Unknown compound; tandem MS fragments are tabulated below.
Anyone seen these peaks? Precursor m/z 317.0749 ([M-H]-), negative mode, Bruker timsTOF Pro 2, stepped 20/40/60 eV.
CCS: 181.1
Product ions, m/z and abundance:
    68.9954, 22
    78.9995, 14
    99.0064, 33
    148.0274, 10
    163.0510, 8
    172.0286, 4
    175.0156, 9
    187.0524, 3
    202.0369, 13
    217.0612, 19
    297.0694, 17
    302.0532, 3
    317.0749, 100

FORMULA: C13H13F3N2O4
NAME: N-(3-methyl-2-oxo-2,3-dihydro-1,3-benzoxazol-6-yl)-3-(2,2,2-trifluoroethoxy)propanamide
SMILES: c1cc2c(cc1NC(=O)CCOCC(F)(F)F)oc(=O)n2C
